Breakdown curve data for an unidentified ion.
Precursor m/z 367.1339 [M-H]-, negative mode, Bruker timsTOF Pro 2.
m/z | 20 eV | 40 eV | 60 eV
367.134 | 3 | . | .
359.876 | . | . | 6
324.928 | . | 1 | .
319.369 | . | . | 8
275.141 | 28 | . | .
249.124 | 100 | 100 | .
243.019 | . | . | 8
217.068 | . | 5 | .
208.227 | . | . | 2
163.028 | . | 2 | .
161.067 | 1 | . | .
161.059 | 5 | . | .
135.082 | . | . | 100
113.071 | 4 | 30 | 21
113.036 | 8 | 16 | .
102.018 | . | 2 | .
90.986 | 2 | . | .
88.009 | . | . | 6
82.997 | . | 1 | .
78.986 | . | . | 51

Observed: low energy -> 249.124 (C13H17N2O3-) base peak; high energy -> 135.082 (C9H11O-) base peak.
Fragments: 275.141 C15H19N2O3-, 249.124 C13H17N2O3-, 135.082 C9H11O-, 113.071 C5H9N2O-, 113.036 C4H5N2O2-, 78.986 CH3O2S-
Formula: C17H24N2O5S
Smiles: c1(CC(=O)NC(C)C(=O)N2CCS(=O)(=O)CC2)ccc(C)c(OC)c1
